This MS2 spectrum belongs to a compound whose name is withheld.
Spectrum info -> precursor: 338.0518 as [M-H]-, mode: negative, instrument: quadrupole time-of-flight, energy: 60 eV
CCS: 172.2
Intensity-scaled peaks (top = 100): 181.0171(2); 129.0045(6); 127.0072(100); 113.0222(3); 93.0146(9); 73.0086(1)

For [M-H]- the neutral molecule weighs 338.0518 + 1.0073 = 339.0591.
Got 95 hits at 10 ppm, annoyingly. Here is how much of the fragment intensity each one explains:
C10H9F4N5O4 0.0 ppm, 100%
C15H12ClF2N3O2 +1.4 ppm, 100%
C13H8F3N5O3 +3.4 ppm, 100%
C10H13Cl2F2N7 +3.9 ppm, 100%
C11H10F5N5S +4.0 ppm, 100%
The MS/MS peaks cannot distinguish C15H12ClF2N3O2 from C10H9F4N5O4. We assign C15H12ClF2N3O2 (+1.4 ppm error, RDBE 10).
Diagnostic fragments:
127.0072 C5H4ClN2-, loss of C10H7F2NO2
93.0146 C6H2F-, loss of C9H9ClFN3O2
Product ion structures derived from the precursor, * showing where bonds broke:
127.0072 *Nc1ccc(Cl)cn1
The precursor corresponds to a C15H12ClF2N3O2 species with structure O=C(CCNC(=O)c1ccc(F)cc1F)Nc1ccc(Cl)cn1.
